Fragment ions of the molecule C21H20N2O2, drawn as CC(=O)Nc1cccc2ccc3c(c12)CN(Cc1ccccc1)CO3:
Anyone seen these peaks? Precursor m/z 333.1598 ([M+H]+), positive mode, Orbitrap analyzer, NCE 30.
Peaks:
    Peak m/z       I(rel)          ion
======================================
      91.054          614        C7H7+
     120.081         1000      C8H10N+
     172.076          823    C11H10NO+
     184.076          140    C12H10NO+
     214.086          615   C13H12NO2+
     333.160           47  C21H21N2O2+
